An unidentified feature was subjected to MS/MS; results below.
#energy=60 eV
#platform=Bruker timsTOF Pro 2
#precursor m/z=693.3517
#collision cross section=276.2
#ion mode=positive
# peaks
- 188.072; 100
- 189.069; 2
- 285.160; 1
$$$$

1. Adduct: [2M+H]+
2. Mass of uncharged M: 346.1715
3. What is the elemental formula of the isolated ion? C38H53N4O4S2+
4. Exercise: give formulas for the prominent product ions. 188.072 C11H10NO2+
5. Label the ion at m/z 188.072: C11H10NO2+
6. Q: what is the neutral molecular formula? C19H26N2O2S
7. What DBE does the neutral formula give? 8
8. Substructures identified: amide, lactam, thioether, benzene ring
9. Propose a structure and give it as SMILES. CCSC1CCC(N(C)C(=O)c2ccc(N3CCCC3=O)cc2)C1
